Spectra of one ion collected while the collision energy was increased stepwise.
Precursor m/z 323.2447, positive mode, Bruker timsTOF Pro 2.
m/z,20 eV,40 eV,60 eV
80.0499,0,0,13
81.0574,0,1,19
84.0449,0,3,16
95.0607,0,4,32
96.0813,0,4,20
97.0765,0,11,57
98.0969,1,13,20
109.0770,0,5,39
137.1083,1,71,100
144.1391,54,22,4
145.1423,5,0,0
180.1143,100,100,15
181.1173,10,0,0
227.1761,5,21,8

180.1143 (C9H14N3O+) is most intense at low collision energy but is overtaken by 137.1083 (C8H13N2+) at high collision energy.
adduct	[M+H]+
fragments	227.1761 C12H23N2O2+, 180.1143 C9H14N3O+, 144.1391 C8H18NO+, 137.1083 C8H13N2+, 109.0770 C6H9N2+, 98.0969 C6H12N+, 97.0765 C5H9N2+, 96.0813 C6H10N+
formula	C17H30N4O2
smiles	CCOCC1CCCN(C(=O)NC(C)Cn2nc(C)cc2C)C1
